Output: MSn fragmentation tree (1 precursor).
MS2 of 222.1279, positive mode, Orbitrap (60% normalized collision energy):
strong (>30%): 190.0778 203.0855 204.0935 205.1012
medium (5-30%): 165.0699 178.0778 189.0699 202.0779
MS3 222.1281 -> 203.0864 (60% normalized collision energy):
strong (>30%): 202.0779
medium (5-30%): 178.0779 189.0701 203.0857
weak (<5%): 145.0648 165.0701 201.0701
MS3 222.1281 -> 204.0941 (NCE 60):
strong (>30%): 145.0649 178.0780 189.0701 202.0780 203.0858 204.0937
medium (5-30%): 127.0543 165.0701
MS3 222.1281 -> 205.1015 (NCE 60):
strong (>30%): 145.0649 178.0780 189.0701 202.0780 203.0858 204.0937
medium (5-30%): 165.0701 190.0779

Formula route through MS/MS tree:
C16H16N+ -(H5N)-> C16H11+
C16H16N+ -(H4N)-> C16H12+
C16H16N+ -(H3N)-> C16H13+
adduct: [M+H]+
formula: C16H15N
smiles: c1cccc2c1C1Cc3ccccc3C2(C)N1
